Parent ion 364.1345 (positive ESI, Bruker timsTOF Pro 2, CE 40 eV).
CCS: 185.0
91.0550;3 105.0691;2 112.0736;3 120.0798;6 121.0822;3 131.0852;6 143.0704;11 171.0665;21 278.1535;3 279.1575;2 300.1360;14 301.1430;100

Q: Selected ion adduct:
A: [M+Na]+
Q: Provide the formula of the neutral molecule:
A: C20H23NO2S
Q: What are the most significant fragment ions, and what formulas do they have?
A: 301.1430 C19H20NNaO+; 300.1360 C19H19NNaO+; 171.0665 C9H10NNaO+
Q: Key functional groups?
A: amide; benzene ring
Q: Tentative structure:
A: Cc1c(CS(C)=O)cccc1NC(=O)C1CCCc2ccccc21
